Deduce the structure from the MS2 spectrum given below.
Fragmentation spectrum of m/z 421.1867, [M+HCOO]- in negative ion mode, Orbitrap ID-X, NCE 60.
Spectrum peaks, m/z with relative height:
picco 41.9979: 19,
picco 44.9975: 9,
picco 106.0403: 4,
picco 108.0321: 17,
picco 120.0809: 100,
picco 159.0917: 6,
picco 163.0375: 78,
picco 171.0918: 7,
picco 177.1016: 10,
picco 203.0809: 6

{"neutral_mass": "376.1899", "formula": "C22H24N4O2", "rdbe": "13", "groups": "amide, benzene ring, pyrazole", "smiles": "Cc1cccc(C)c1NC(=O)CNC(=O)c1cnn(Cc2ccccc2)c1C"}
